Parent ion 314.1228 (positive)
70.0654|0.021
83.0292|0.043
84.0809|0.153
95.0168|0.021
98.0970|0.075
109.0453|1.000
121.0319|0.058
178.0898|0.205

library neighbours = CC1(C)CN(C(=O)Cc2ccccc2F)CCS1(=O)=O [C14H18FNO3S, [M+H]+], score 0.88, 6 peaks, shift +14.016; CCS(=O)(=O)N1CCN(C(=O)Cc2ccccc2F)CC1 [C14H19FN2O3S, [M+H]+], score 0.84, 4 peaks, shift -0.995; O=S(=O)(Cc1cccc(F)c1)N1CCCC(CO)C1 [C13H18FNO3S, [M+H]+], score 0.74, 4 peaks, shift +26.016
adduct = [M+H]+
candidate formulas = C15H18ClF2N3 (-0.7 ppm), C15H20FNO3S (+2.3 ppm), C12H25Cl2N3S (+2.9 ppm), C12H19ClF3N3O (-4.3 ppm), C12H18F3NO5 (+5.8 ppm); 38 CHNOPSFCl formulas within 10 ppm
formula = C15H20FNO3S
fragments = 178.0898 C7H16NO2S+, 109.0453 C7H6F+, 84.0809 C5H10N+
diagnostic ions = 109.0453 = fluorobenzyl
smiles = C(C(=O)N(C(C)CS(C)(=O)=O)C1CC1)c1cccc(F)c1
instrument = Bruker timsTOF Pro 2
collision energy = 40 eV
ccs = 166.4
